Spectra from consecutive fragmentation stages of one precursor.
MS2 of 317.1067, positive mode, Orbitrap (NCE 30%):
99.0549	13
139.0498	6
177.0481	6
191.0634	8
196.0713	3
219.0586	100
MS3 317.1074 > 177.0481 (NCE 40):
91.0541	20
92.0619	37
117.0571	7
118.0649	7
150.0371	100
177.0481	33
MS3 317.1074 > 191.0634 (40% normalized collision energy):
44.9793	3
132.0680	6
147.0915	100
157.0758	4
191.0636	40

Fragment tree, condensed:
C15H17N4O2S+ -(C6H8N2O2)-> C9H9N2S+
C15H17N4O2S+ -(C5H6N2O2)-> C10H11N2S+
Adduct: [M+H]+
Formula: C15H16N4O2S
Smiles: c1c(NC(=O)CSc2nc3cc(C)c(C)cc3[nH]2)noc1C
